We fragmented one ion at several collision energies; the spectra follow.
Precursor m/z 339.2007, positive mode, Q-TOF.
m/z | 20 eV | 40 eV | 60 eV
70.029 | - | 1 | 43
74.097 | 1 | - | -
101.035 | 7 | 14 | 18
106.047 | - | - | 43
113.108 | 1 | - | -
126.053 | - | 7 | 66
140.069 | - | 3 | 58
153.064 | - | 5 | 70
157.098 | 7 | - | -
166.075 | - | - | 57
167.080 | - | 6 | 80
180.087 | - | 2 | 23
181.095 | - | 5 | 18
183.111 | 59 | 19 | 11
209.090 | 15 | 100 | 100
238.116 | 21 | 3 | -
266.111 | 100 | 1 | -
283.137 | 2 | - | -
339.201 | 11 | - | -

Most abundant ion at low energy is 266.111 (C10H15F3N3O2+); at high energy it is 209.090 (C8H12F3N2O+).
Adduct	[M+H]+
Fragments	266.111 C10H15F3N3O2+; 238.116 C9H15F3N3O+; 209.090 C8H12F3N2O+; 183.111 C7H14F3N2+; 181.095 C7H12F3N2+; 180.087 C7H11F3N2+; 167.080 C6H10F3N2+; 153.064 C5H8F3N2+
Formula	C14H25F3N4O2
Name	N-tert-butyl-2-{[3-methyl-4-(2,2,2-trifluoroethyl)piperazine-1-carbonyl]amino}acetamide
Smiles	CC1CN(C(=O)NCC(=O)NC(C)(C)C)CCN1CC(F)(F)F
